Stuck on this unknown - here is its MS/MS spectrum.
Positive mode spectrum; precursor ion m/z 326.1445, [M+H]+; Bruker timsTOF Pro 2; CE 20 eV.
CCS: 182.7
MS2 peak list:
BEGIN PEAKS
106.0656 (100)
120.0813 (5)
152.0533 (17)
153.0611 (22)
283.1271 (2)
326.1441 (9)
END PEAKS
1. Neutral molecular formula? C17H19N5S
2. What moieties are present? thioether, benzene ring, pyridine
3. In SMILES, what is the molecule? Cc1ccc(-n2nnnc2SCCCc2ccncc2)cc1C
